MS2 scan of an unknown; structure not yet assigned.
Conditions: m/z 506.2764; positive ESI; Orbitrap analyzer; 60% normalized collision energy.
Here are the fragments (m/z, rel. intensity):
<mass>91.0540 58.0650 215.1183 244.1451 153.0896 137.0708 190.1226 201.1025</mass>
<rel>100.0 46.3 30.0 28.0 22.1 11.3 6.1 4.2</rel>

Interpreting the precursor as [M+H]+ gives M = 506.2764 - 1.0073, i.e. 505.2691 Da.
There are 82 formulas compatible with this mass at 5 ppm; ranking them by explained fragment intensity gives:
C28H35N5O4 +0.4 ppm, 100%
C25H36FN5O5 -1.8 ppm, 100%
C23H36ClN9O2 +2.1 ppm, 100%
Parsimony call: C28H35N5O4 (+0.4 ppm, RDBE 14) beats C25H36FN5O5, which covers the fragments equally but needs more heteroatom kinds.
Fragment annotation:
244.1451 C14H18N3O+, loss of C14H18N2O3
215.1183 C13H15N2O+, loss of C15H21N3O3
153.0896 C7H11N3O+, loss of C21H25N2O3
91.0540 C7H7+, loss of C21H29N5O4; benzyl/tropylium
58.0650 C3H8N+, loss of C25H28N4O4
Portions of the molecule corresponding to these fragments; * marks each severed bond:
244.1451 *N1CCC2=NN(C)C(=O)C2(Cc2ccccc2)C1
153.0896 *N1CCC2=NN(C)C(=O)C2(*)C1
58.0650 *C(C)(C)N
Class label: Amino acids, peptides, and analogues
Here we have Capromorelin, C28H35N5O4, whose SMILES is CN1N=C2CCN(C(=O)C(COCc3ccccc3)NC(=O)C(C)(C)N)CC2(Cc2ccccc2)C1=O.
